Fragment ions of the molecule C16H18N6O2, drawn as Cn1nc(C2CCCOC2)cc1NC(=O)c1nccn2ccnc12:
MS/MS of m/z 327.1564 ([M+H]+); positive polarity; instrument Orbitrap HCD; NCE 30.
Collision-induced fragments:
M, 5-30%	327.1567 190.0977
S, above 30% of base peak	208.1083 120.0557
